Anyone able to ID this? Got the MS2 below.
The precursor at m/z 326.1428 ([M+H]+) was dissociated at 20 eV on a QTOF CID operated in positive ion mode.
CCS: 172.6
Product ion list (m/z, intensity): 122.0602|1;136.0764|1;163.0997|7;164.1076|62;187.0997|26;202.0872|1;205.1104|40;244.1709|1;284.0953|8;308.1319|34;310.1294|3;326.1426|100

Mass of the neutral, [M+H]+ basis: 326.1428 - 1.0073 = 325.1355 Da
Neutral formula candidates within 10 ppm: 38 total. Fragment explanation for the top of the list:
C16H23NO4S +2.3 ppm, 98%
C10H24N5O3PS +5.5 ppm, 98%
C9H20FN7O3S +7.0 ppm, 98%
Coverage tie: C16H23NO4S and C10H24N5O3PS. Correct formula C16H23NO4S, mass error +2.3 ppm, RDBE 6.
Interpretation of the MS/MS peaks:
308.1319 C16H22NO3S+, loss of water (H2O)
284.0953 C13H18NO4S+, loss of propene (C3H6)
205.1104 C12H15NO2+, loss of C4H9O2S
187.0997 C12H13NO+, loss of C4H11O3S
164.1076 C10H14NO+, loss of C6H10O3S
163.0997 C10H13NO+, loss of C6H11O3S
Result: 1-(8-hydroxy-4-methyl-1,2,3,4-tetrahydroquinolin-1-yl)-2-(2-methylpropanesulfonyl)ethan-1-one | C16H23NO4S | c12c(O)cccc1C(C)CCN2C(=O)CS(=O)(=O)CC(C)C
